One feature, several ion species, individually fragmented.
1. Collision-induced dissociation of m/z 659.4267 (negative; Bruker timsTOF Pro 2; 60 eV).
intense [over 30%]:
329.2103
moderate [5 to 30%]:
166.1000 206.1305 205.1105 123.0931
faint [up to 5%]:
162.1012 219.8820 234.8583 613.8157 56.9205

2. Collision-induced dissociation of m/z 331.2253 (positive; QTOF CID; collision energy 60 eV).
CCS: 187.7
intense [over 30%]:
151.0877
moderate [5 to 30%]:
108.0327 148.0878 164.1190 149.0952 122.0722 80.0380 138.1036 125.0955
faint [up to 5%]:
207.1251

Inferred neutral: 330.2170 from 659.4267 as [2M-H]-; 330.2180 from 331.2253 as [M+H]+
Question: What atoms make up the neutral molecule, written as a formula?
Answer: C17H26N6O
Question: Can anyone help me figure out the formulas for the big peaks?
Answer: from the [2M-H]- precursor, 329.2103 C17H25N6O-; 206.1305 C11H16N3O-; 205.1105 C10H13N4O-; 166.1000 C8H12N3O-; 123.0931 C7H11N2-
Question: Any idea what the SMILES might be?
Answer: C(C)(C)Cc1cc(C(=O)NC2CCc3nnc(C(C)C)n3C2)[nH]n1
